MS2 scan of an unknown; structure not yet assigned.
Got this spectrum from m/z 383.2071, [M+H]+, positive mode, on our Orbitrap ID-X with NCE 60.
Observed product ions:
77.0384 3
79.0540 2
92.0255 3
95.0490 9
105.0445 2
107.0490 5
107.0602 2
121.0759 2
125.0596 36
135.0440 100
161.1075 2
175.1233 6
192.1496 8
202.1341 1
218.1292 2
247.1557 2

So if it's [M+H]+, the molecule itself is 383.2071 - 1.0073 = 382.1998 Da.
32 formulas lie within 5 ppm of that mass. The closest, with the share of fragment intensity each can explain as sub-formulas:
C15H27N8O2P +1.0 ppm, 100%
C21H26N4O3 -1.7 ppm, 100%
C14H23FN10O2 +2.3 ppm, 100%
C14H26N10OS -3.5 ppm, 100%
C18H27FN4O4 -4.7 ppm, 100%
Fragment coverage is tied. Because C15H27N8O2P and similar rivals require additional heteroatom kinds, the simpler C21H26N4O3 is chosen (-1.7 ppm; RDBE 11).
Diagnostic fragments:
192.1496 C11H18N3+, loss of C10H9NO3
175.1233 C11H15N2+, loss of C10H12N2O3
135.0440 C8H7O2+, loss of C13H20N4O; methylenedioxybenzyl or methoxybenzoyl
107.0490 C7H7O+, loss of C14H20N4O2
95.0490 C6H7O+, loss of C15H20N4O2
92.0255 C6H4O+, loss of C15H23N4O2
Fragments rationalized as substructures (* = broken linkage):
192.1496 *NCC1CCN(c2ccncc2)CC1
175.1233 *CC1CCN(c2ccncc2)CC1
135.0440 *C(=O)c1cccc(OC)c1
107.0490 *c1cccc(OC)c1
So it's C1CN(c2ccncc2)CCC1CNC(=O)CNC(=O)c1cccc(OC)c1, which fits C21H26N4O3.
